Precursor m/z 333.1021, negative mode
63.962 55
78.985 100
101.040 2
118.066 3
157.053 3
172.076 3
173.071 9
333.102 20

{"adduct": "[M-H]-", "formula": "C15H18N4O3S", "smiles": "C(=O)(Cn1cc(-c2ccccc2)nn1)N1CCC(S(C)(=O)=O)C1", "instrument": "Orbitrap ID-X", "collision_energy": "merged NCE 15/20/60"}
